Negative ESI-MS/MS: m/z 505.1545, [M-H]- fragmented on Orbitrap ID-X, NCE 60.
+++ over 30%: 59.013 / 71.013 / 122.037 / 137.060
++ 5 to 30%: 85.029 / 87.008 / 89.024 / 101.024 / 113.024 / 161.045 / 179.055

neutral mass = 506.1636
candidate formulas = C16H24F2N10O5S (-0.4 ppm), C21H30O14 (-3.5 ppm), C27H28ClN4O2P (-4.1 ppm); 225 CHNOPSFCl formulas within 5 ppm
formula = C21H30O14
diagnostic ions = 113.024 = hexuronic-acid or hexose ring fragment; 59.013 = acetate or sugar cross-ring ion
class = Organooxygen compounds / Carbohydrates and carbohydrate conjugates
smiles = COc1cc(O)cc(C)c1C(=O)OC1C(CO)OC(OC2C(O)C(O)C(O)C(O)C2O)C(O)C1O
